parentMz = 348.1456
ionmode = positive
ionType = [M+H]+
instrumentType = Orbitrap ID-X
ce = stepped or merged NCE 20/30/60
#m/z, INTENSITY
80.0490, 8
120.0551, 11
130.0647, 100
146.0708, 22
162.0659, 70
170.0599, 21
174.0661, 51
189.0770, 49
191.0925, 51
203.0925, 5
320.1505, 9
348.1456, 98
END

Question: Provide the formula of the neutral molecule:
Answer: C19H17N5O2
Question: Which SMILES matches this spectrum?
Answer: n12[nH]ccc1nc1c(c2=O)CN(C(=O)Cc2c[nH]c3ccccc23)CC1
